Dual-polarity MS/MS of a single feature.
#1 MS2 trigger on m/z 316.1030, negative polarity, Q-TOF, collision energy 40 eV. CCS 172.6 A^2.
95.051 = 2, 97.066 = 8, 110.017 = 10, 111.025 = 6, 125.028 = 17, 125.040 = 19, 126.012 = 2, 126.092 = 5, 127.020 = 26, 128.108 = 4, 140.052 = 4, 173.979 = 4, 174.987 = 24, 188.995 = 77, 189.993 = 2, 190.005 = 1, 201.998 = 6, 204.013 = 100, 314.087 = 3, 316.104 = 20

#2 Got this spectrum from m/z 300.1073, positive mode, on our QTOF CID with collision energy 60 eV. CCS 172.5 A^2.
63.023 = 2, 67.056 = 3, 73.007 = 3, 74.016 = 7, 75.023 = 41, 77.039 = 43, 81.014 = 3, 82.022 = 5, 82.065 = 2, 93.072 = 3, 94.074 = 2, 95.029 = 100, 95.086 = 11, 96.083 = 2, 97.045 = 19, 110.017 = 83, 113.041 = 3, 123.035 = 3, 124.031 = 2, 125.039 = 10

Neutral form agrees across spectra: 317.1103 from 316.1030 as [M-H]-, 317.1106 from 300.1073 as [M+H-H2O]+.
1. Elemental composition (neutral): C14H20FNO4S
2. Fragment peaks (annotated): from the [M-H]- precursor, 204.013 C7H7FNO3S-; 174.987 C6H4FO3S-; 125.040 C7H6FO-; 110.017 C6H3FO-; 97.066 C6H9O-
3. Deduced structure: COc1cc(S(=O)(=O)NCC2CCCCC2O)ccc1F
